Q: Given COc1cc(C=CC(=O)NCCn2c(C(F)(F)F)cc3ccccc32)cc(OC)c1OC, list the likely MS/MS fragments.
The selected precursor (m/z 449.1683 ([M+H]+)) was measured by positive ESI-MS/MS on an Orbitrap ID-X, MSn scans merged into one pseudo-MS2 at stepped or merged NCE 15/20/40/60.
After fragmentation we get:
{79.054, 10}
{91.054, 19} C7H7+
{95.049, 8}
{102.046, 20}
{107.049, 10} C7H7O+
{119.049, 12} C8H7O+
{135.044, 13} C8H7O2+
{147.044, 23} C9H7O2+
{162.068, 15} C10H10O2+
{163.039, 30} C9H7O3+
{175.039, 15} C10H7O3+
{178.063, 12} C10H10O3+
{190.063, 39} C11H10O3+
{193.086, 32} C11H13O3+
{206.058, 14} C11H10O4+
{221.081, 100} C12H13O4+
